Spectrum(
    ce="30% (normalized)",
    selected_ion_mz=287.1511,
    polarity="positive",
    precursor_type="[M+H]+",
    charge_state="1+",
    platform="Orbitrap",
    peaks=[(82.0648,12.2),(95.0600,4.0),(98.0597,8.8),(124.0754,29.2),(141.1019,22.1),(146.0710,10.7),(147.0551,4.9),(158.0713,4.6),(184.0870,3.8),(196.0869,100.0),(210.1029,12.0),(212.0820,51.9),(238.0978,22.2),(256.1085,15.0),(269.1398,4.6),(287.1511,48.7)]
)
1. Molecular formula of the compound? C15H18N4O2
2. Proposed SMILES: CNC(=O)CC1CN(c2ncc3ccccc3n2)CC1O
3. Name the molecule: rac-2-[(3R,4S)-4-hydroxy-1-(quinazolin-2-yl)pyrrolidin-3-yl]-N-methylacetamide
